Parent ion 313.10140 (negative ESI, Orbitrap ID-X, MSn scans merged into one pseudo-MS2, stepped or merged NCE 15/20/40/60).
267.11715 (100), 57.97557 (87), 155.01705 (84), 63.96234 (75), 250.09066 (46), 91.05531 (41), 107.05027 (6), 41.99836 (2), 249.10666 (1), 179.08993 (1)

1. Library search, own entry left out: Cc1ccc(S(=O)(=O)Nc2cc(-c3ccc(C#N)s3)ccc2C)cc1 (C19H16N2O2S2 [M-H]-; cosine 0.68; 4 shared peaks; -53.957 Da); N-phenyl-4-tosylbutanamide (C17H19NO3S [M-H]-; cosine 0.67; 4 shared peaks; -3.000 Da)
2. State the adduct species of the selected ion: [M-H]-
3. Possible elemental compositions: C17H18N2O2S (-0.7 ppm), C15H20FO4P (+1.1 ppm), C17H15F5 (-2.3 ppm), C25H14 (-2.8 ppm); 25 CHNOPSFCl formulas within 5 ppm
4. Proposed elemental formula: C17H18N2O2S
5. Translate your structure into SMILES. Cc1ccc(S(=O)(=O)NN=C(c2ccccc2)C2CC2)cc1
